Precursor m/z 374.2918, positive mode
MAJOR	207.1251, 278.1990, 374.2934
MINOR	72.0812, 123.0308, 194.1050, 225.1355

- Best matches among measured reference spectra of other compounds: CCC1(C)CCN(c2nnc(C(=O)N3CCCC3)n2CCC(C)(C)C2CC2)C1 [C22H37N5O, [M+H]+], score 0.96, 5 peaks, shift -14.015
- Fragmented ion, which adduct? [M+H]+
- What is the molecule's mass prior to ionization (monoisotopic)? 373.2842
- State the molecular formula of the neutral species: C21H35N5O
- Which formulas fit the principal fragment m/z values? 278.1990 C14H24N5O+, 207.1251 C10H15N4O+
- Compound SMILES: CCC1(C)CCN(c2nnc(C(=O)N3CCCC3)n2CC2CCC(C)C2)C1
- Instrument: Bruker timsTOF Pro 2
- CE: stepped 20/40/60 eV
- CCS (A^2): 196.9
